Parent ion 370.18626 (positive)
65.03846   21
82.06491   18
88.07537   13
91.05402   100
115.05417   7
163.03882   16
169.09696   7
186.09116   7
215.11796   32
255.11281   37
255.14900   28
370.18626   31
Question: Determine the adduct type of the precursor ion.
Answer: [M+H]+
Question: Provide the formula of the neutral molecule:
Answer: C19H23N5O3
Question: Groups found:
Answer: amide; lactam; benzene ring; morpholine
Question: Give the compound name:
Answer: 1-benzyl-4-{[4-(morpholine-4-carbonyl)-1H-1,2,3-triazol-1-yl]methyl}pyrrolidin-2-one
Question: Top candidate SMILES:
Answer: O=C1CC(Cn2cc(C(=O)N3CCOCC3)nn2)CN1Cc1ccccc1
Question: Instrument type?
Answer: Orbitrap ID-X, MSn scans merged into one pseudo-MS2
Question: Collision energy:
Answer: NCE 20/30/40/60 merged
